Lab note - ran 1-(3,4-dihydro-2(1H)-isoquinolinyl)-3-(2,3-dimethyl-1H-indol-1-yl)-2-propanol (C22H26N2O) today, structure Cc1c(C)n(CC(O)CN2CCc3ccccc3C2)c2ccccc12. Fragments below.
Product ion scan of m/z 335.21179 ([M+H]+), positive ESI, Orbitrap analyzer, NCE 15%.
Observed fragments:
- 335.21155; I=100
- 146.09637; I=13
- 160.11203; I=7
